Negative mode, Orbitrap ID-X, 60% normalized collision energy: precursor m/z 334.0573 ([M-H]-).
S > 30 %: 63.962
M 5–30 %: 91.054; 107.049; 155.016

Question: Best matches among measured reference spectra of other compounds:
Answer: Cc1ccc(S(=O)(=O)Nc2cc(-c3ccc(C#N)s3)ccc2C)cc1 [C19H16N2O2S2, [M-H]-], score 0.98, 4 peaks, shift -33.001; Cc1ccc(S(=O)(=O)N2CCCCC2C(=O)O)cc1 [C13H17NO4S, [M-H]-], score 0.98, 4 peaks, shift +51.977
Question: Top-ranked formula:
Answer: C16H17NO3S2
Question: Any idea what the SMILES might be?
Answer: COc1cccc(C(=S)NCS(=O)(=O)c2ccc(C)cc2)c1
